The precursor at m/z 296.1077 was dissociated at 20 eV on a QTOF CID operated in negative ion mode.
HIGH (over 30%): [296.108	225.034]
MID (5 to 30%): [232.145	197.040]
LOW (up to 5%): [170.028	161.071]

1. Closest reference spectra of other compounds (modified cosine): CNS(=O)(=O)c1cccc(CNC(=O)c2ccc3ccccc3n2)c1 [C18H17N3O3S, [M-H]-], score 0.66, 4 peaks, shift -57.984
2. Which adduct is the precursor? [M-H]-
3. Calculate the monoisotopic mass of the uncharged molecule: 297.1147
4. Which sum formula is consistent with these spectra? C13H19N3O3S
5. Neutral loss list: C4H9N (pyrrolidine) to 225.034
6. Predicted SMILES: CNS(=O)(=O)c1cccc(CNC(=O)N2CCCC2)c1
